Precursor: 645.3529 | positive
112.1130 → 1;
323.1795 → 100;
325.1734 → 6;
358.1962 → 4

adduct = [2M+H]+
formula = C17H26N2O2S
smiles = c1ccc(S(=O)(=O)N2CCC3(CCN(C)CC3)C2)c(CC)c1
instrument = Bruker timsTOF Pro 2
collision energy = stepped 20/40/60 eV
ccs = 256.0
